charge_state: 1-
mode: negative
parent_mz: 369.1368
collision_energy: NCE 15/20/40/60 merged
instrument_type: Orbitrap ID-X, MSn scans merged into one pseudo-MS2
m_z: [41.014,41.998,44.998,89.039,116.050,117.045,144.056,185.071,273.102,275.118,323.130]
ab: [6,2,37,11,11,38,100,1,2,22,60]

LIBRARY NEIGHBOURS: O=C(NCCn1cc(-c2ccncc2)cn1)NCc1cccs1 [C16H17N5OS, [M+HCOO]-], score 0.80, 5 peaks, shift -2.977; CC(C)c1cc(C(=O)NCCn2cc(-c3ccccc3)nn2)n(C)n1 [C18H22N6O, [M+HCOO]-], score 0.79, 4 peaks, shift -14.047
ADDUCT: [M+HCOO]-
FORMULA: C18H17FN4O
PRECURSOR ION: C19H18FN4O3-
FRAGMENTS: 323.130 C18H16FN4O-; 144.056 C8H6N3-; 89.039 C7H5-
GROUPS: amide, benzene ring, aryl fluoride
SMILES: c1(-c2ccccc2)cn(CCNC(=O)c2cccc(C)c2F)nn1
